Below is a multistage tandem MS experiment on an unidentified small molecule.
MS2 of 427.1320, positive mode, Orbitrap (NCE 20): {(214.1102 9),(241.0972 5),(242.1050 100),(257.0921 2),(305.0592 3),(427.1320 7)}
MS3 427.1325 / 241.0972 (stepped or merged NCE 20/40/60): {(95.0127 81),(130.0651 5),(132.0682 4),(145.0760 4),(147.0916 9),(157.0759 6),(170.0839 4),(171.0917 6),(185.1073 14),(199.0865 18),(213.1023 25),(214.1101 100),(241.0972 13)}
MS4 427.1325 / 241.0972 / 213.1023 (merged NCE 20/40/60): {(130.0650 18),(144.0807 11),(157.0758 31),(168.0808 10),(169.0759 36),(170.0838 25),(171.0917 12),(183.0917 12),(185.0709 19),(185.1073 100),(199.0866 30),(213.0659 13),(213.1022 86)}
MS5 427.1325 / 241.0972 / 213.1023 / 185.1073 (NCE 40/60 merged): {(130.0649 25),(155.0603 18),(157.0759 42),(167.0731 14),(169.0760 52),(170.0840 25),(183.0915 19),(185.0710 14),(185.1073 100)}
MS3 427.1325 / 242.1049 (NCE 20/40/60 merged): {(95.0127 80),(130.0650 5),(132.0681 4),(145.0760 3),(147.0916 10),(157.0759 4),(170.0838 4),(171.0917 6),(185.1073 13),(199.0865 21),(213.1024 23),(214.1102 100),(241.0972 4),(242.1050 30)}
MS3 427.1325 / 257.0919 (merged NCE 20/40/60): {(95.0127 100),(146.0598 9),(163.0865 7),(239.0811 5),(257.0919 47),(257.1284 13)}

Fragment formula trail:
C22H23N2O5S+, minus C8H10O3S gives C14H13N2O2+, minus CO gives C13H13N2O+, minus CO gives C12H13N2+
- Which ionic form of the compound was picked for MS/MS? [M+H]+
- Identify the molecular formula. C22H22N2O5S
- Give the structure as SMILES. c12cc(NS(=O)(=O)c3cc(C)ccc3OC)ccc1CCCN2C(=O)c1ccco1
